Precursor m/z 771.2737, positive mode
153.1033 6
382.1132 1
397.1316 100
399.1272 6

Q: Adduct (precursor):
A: [2M+Na]+
Q: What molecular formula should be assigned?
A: C18H22N4O3S
Q: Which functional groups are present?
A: amide; methoxy; furan; pyrazole; thiazole
Q: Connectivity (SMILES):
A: o1c(C)ccc1-c1nc(C)c(C(=O)NCc2c(CC)nn(C)c2OC)s1
Q: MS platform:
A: Bruker timsTOF Pro 2
Q: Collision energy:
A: stepped 20/40/60 eV
Q: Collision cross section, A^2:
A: 262.7
